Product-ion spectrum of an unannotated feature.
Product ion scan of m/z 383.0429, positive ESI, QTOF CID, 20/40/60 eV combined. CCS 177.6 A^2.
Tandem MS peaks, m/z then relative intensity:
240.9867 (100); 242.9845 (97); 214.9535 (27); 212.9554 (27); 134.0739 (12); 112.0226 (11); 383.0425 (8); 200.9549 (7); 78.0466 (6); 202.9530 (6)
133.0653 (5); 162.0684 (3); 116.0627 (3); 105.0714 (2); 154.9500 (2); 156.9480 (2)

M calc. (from [M+H]+): 383.0429 - 1.0073 = 382.0356 Da
The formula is C16H19BrN2O2S (+1.5 ppm, RDBE 8).
Assigned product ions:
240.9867 C10H10BrO2+, loss of C6H10N2S
212.9554 C8H6BrO2+, loss of C8H14N2S
200.9549 C7H6BrO2+, loss of C9H14N2S
162.0684 C10H10O2+, loss of C6H10BrN2S
134.0739 C9H10O+, loss of C7H10BrN2OS
133.0653 C9H9O+, loss of C7H11BrN2OS
112.0226 C5H6NS+, loss of C11H14BrNO2
Give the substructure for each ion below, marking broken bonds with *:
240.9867 *Cc1cc2c(cc1Br)OCCCO2
162.0684 *Cc1cc2c(cc1*)OCCCO2
112.0226 *Cc1scnc1C
Note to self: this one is Cc1ncsc1CN(C)Cc1cc2c(cc1Br)OCCCO2, C16H19BrN2O2S.
